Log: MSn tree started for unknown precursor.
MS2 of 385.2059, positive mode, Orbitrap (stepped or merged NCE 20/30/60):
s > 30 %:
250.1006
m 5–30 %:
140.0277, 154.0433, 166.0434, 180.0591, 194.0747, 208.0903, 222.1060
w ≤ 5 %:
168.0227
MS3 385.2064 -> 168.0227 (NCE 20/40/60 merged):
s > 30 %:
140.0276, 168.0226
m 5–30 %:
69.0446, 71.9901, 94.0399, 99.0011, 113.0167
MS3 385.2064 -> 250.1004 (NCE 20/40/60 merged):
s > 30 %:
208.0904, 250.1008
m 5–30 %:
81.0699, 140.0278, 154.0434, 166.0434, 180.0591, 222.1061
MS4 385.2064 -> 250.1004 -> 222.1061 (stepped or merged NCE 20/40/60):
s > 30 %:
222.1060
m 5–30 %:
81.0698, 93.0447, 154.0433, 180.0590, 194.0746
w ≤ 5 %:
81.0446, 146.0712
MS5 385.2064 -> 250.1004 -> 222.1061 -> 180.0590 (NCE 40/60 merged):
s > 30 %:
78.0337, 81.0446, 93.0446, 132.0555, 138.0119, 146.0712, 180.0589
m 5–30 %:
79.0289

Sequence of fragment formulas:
C21H29N4OS+ -(C15H23N)-> C6H6N3OS+
C21H29N4OS+ -(C9H13N)-> C12H16N3OS+ -(CO)-> C11H16N3S+ -(C3H6)-> C8H10N3S+
1. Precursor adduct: [M+H]+
2. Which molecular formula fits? C21H28N4OS
3. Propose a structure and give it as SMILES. CCc1cccc(C)c1NC(=O)CSc1nccnc1N1CCCC(C)C1
